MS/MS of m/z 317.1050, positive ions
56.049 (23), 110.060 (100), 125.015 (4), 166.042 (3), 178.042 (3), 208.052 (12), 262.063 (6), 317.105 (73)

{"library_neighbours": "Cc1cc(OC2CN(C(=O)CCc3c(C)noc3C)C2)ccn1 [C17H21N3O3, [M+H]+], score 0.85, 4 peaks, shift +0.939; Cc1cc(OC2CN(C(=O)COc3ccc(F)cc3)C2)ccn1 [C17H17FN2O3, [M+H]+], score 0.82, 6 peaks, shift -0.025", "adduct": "[M+H]+", "candidate_formulas": "C17H17ClN2O2 (-0.4 ppm), C13H15F3N4S (+2.4 ppm), C14H18ClFN2O3 (-4.0 ppm), C11H21FO7S (-4.7 ppm); 26 CHNOPSFCl formulas within 5 ppm", "formula": "C17H17ClN2O2", "fragments": "208.052 C11H11ClNO+; 110.060 C6H8NO+; 56.049 C3H6N+", "diagnostic_ions": "125.015 = chlorobenzyl", "groups": "amide; benzene ring; pyridine; aryl chloride", "smiles": "Cc1cc(OC2CN(C(=O)Cc3ccc(Cl)cc3)C2)ccn1", "instrument": "Orbitrap ID-X", "collision_energy": "20% (normalized)"}
